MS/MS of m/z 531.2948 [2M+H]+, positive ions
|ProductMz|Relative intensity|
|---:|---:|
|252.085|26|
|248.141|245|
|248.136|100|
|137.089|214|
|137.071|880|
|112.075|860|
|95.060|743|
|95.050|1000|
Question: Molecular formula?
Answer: C13H19N3O3
Question: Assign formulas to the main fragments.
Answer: 248.141 C13H18N3O2+, 137.071 C7H9N2O+, 112.075 C6H10NO+, 95.060 C5H7N2+, 95.050 C6H7O+
Question: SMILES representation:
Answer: Cn1cc(CCC(=O)NC2CCCC2C(=O)O)cn1
Question: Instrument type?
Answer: Bruker timsTOF Pro 2
Question: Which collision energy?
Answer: 60 eV
Question: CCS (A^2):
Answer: 220.3
